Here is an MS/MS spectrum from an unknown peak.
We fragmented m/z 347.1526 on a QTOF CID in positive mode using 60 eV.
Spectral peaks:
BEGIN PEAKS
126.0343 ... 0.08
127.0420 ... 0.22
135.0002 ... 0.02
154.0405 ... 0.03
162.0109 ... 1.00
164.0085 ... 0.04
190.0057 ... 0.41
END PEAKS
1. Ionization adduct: [M+H]+
2. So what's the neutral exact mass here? 346.1448
3. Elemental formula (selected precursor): C19H24ClN2O2+
4. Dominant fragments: 190.0057 C10H5ClNO+, 162.0109 C9H5ClN+, 127.0420 C9H5N+
5. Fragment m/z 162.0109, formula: C9H5ClN+
6. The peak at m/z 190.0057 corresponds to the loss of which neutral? C9H19NO
7. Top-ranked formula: C19H23ClN2O2
8. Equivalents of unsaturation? 9
9. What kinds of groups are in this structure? amide; benzene ring; pyridine; aryl chloride
10. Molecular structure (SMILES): CCCOC1CCCN(C(=O)c2cc(Cl)cc3cccnc23)CC1
